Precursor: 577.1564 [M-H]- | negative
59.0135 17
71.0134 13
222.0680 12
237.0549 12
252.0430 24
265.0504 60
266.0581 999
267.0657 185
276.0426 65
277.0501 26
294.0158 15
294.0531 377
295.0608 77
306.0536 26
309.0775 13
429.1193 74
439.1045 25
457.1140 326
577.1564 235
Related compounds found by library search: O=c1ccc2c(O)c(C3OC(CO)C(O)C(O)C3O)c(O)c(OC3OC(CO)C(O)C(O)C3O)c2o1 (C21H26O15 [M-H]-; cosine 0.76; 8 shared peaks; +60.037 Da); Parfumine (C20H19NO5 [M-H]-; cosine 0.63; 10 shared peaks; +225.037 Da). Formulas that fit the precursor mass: C27H30O14 (+0.2 ppm), C32H24ClFN6O2 (+0.6 ppm), C28H31FO10S (+2.6 ppm), C18H35N4O13PS (-3.8 ppm), C33H27FN4OS2 (+4.6 ppm); 399 CHNOPSFCl formulas within 5 ppm. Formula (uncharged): C27H30O14. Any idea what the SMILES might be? O=c1c(-c2ccc(OC3OC(CO)C(O)C(O)C3O)cc2)coc2c(C3OC(CO)C(O)C(O)C3O)c(O)ccc12. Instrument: Orbitrap ID-X. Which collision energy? merged NCE 20/45/60.
